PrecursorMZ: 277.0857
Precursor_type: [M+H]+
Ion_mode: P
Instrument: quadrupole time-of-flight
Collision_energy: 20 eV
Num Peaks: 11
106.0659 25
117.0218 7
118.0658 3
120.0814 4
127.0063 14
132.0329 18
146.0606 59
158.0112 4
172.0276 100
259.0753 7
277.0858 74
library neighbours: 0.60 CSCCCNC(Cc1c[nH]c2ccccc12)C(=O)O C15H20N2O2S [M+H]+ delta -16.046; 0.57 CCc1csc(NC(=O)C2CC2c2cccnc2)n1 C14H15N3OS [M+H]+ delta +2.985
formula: C13H13ClN4O
precursor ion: C13H14ClN4O+
fragments: 172.0276 C6H7ClN3O+, 146.0606 C9H8NO+, 106.0659 C7H8N+
groups: amide, pyridine, pyrazole, aryl chloride
name: rac-(1R,2R)-N-(4-chloro-1-methyl-1H-pyrazol-3-yl)-2-(pyridin-4-yl)cyclopropane-1-carboxamide
smiles: c1cnccc1C1CC1C(=O)Nc1nn(C)cc1Cl
